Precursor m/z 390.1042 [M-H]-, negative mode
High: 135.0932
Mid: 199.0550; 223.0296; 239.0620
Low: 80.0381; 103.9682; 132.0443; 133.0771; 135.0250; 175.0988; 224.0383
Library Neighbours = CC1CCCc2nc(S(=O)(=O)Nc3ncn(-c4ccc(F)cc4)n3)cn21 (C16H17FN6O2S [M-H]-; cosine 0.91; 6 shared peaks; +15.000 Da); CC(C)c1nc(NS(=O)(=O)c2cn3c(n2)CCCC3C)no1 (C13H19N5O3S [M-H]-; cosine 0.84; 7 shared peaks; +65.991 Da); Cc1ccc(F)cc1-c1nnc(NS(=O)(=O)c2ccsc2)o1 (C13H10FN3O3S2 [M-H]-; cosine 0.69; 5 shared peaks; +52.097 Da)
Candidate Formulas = C17H18FN5O3S (+0.1 ppm), C10H23Cl2N7O5 (-5.9 ppm), C14H28Cl2NO5P (+8.3 ppm); 143 CHNOPSFCl formulas within 10 ppm
Formula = C17H18FN5O3S
Precursor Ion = C17H17FN5O3S-
Fragments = 135.0932 C8H11N2-
Rdbe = 11
Groups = sulfonamide; benzene ring; imidazole; aryl fluoride
Smiles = c1cc(Cc2nc(NS(=O)(=O)c3cn4c(n3)CCCC4C)no2)ccc1F
Instrument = Bruker timsTOF Pro 2
Collision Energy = 60 eV
Ccs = 195.3
